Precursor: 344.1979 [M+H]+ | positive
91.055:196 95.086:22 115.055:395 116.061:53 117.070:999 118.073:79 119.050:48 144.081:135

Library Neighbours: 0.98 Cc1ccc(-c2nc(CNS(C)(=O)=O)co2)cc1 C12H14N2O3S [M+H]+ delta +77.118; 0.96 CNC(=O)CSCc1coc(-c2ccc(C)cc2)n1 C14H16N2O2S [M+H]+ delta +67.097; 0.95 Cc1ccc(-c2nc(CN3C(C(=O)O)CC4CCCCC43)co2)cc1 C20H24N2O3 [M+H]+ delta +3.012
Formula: C19H25N3O3
Smiles: c1(CNC(=O)NCCC2CCCCO2)coc(-c2ccc(C)cc2)n1
Name: 3-{[2-(4-methylphenyl)-1,3-oxazol-4-yl]methyl}-1-[2-(oxan-2-yl)ethyl]urea
Instrument: Bruker timsTOF Pro 2
Collision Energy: 60 eV
Ccs: 188.5
